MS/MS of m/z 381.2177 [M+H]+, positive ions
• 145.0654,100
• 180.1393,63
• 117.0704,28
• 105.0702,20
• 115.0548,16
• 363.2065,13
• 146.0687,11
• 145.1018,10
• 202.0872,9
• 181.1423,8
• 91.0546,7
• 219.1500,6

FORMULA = C23H28N2O3
FRAGMENTS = 180.1393 C11H18NO+; 145.0654 C10H9O+; 117.0704 C9H9+
DIAGNOSTIC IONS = 91.0546 = benzyl/tropylium
SMILES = c1cc(C(=O)NCC(=O)NCC(CO)Cc2ccc(C)cc2)cc2c1CCC2
NAME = 2-[(2,3-dihydro-1H-inden-5-yl)formamido]-N-{3-hydroxy-2-[(4-methylphenyl)methyl]propyl}acetamide
INSTRUMENT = Bruker timsTOF Pro 2
COLLISION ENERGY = 20/40/60 eV combined
CCS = 202.2
